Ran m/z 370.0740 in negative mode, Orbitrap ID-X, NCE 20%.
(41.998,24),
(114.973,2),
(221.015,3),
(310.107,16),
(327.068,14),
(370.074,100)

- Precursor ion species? [M-H]-
- Mass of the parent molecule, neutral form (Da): 371.0827
- Formula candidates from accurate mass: C21H14N3O2P (-2.9 ppm), C14H15ClF5N3O (-3.0 ppm), C19H17NO5S (-4.0 ppm), C9H20F3N3O5S2 (+4.4 ppm); 67 CHNOPSFCl formulas within 5 ppm
- Anyone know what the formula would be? C19H17NO5S
- Identify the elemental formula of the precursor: C19H16NO5S-
- Which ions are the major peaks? 327.068 C18H15O4S-, 310.107 C18H16NO4-, 221.015 C10H7NO3S-, 41.998 CNO-
- Are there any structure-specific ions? 41.998 = cyanate
- Compound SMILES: COc1cccc(C(=O)COc2ccc(CC3SC(=O)NC3=O)cc2)c1
